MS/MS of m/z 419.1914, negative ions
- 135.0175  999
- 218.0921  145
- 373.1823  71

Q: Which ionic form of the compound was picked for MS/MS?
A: [M+HCOO]-
Q: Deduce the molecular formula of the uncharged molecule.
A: C17H25F3N4O2
Q: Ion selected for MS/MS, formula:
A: C18H26F3N4O4-
Q: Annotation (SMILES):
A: CC1(C)CC(NC(=O)N2CCC(n3ccc(C(F)(F)F)n3)CC2)CCO1
Q: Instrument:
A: Bruker timsTOF Pro 2
Q: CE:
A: 40 eV
Q: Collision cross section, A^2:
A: 201.6
